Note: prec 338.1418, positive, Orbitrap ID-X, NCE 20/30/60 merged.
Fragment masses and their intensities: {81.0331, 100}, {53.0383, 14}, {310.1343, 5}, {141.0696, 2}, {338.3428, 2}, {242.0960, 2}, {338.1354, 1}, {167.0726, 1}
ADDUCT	[M+H]+
FORMULA	C17H23NO4S
SMILES	CCOc1ccc(C(C)(C)C)cc1S(=O)(=O)NCc1ccco1
